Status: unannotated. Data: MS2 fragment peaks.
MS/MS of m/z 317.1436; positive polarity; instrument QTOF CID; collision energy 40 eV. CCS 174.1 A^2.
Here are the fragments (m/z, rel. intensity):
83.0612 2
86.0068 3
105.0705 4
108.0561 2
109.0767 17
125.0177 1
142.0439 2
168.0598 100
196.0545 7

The [M+H]+ assignment implies a neutral mass of 317.1436 - 1.0073 = 316.1363 Da.
Q: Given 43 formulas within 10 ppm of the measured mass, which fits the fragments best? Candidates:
C16H20N4OS +1.7 ppm, 100%
C13H21FN4O2S -1.9 ppm, 100%
C14H25N2O2PS -3.5 ppm, 100%
C9H17FN10S +6.6 ppm, 100%
C13H24N4OS2 -9.0 ppm, 100%
No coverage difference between C16H20N4OS and C9H17FN10S was observed; formula = C16H20N4OS (+1.7 ppm, RDBE 9).
Main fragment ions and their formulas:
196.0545 C8H10N3OS+, loss of C8H11N
168.0598 C7H10N3S+, loss of C9H11NO
105.0705 C8H9+, loss of C8H12N4OS
Our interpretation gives 2-[(4-amino-6-methylpyrimidin-2-yl)sulfanyl]-N-(2-phenylethyl)propanamide (C16H20N4OS): Cc1cc(N)nc(SC(C)C(=O)NCCc2ccccc2)n1
